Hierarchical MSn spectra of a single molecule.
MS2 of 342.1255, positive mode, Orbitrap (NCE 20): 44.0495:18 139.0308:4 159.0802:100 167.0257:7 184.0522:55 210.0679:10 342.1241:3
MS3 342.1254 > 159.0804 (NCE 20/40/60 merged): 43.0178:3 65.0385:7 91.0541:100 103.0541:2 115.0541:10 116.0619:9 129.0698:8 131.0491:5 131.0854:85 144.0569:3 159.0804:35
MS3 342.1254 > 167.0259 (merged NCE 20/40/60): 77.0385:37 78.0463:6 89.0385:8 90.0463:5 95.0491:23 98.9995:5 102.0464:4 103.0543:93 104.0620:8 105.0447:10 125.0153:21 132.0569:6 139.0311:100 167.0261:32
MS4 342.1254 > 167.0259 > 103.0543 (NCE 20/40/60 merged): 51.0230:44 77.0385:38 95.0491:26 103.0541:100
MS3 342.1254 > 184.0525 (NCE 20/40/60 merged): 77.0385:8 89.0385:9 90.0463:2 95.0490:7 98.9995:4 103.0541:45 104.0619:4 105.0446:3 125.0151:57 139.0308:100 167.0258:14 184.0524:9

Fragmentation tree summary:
C20H21ClNO2+ -(C9H10ClNO)-> C11H11O+
C20H21ClNO2+ -(C11H13NO)-> C9H8ClO+ -(CHClO)-> C8H7+
C20H21ClNO2+ -(C11H10O)-> C9H11ClNO+
ADDUCT: [M+H]+
FORMULA: C20H20ClNO2
SMILES: CC(Cc1cc2ccccc2o1)NC(=O)CCc1cccc(Cl)c1
